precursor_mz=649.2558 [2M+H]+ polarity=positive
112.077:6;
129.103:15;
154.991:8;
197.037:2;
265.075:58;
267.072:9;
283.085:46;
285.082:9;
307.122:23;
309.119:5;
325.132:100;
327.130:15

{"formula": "C16H21ClN2O3", "fragments": "325.132 C16H22ClN2O3+; 283.085 C13H16ClN2O3+; 265.075 C13H14ClN2O2+; 154.991 C7H4ClO2+; 129.103 C6H13N2O+; 112.077 C6H10NO+", "smiles": "CC(C)Oc1ccc(Cl)cc1C(=O)NCC1CCCC(=O)N1", "name": "5-chloro-N-{[(2R)-6-oxopiperidin-2-yl]methyl}-2-(propan-2-yloxy)benzamide", "instrument": "Bruker timsTOF Pro 2", "collision_energy": "20/40/60 eV combined", "ccs": "238.7"}
